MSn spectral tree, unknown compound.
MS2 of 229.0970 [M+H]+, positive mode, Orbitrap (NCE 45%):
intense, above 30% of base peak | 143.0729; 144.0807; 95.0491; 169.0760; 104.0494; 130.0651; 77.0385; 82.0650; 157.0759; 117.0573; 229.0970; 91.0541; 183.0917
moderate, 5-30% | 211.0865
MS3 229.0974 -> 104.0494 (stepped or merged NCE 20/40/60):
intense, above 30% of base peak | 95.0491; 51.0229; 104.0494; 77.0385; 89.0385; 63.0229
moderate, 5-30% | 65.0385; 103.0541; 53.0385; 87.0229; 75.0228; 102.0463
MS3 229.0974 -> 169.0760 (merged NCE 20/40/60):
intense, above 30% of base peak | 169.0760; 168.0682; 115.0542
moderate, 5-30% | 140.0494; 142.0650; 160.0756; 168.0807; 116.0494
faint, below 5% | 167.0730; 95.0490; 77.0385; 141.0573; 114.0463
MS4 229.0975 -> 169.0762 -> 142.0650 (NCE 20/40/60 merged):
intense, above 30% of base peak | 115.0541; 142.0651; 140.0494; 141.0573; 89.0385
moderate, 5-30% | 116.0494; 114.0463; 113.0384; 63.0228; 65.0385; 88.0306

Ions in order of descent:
C13H13N2O2+ -(C2H4O2)-> C11H9N2+ -(CHN)-> C10H8N+
Provide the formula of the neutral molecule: C13H12N2O2. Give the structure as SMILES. O=C(O)c1cnn(-c2ccccc2)c1C1CC1.
